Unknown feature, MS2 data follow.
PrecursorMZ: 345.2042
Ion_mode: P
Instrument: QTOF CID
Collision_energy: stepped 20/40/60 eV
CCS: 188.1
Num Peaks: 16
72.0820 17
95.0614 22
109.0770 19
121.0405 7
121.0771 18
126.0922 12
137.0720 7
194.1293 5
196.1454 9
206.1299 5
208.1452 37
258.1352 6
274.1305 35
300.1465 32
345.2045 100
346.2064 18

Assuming [M+H]+, what neutral mass results? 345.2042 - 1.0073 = 344.1969 Da.
38 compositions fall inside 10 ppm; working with C17H24N6O2 (+2.5 ppm; RDBE 9).
Key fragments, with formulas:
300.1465 C15H18N5O2+, loss of dimethylamine or ethylamine (C2H7N)
274.1305 C13H16N5O2+, loss of C4H9N
208.1452 C11H18N3O+, loss of C6H7N3O
109.0770 C6H9N2+, loss of C11H16N4O2
95.0614 C5H7N2+, loss of C12H18N4O2
Fragments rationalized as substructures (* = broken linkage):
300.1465 *CCOC(CNC(=O)c1ccnnc1C)C(*)c1cnn(C)c1
274.1305 *OC(CNC(=O)c1ccnnc1C)C(*)c1cnn(C)c1
208.1452 *CC1OCCN(CC)C1c1cnn(C)c1
95.0614 *c1ccnnc1C
Structure: CCN1CCOC(CNC(=O)c2ccnnc2C)C1c1cnn(C)c1 (C17H24N6O2).
